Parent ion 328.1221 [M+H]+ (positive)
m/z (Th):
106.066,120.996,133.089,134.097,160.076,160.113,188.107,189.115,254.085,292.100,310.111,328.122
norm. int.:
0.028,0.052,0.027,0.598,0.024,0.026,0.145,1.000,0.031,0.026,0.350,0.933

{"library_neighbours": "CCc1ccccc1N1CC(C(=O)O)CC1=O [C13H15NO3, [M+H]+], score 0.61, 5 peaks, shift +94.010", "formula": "C15H21NO5S", "precursor_ion": "C15H22NO5S+", "fragments": "310.111 C15H20NO4S+, 189.115 C12H15NO+, 188.107 C12H14NO+, 134.097 C9H12N+, 120.996 C3H5O3S+", "smiles": "CC(C(=O)N1CCCc2ccccc21)S(=O)(=O)CC(O)CO", "instrument": "Bruker timsTOF Pro 2", "collision_energy": "20 eV", "ccs": "169.5"}
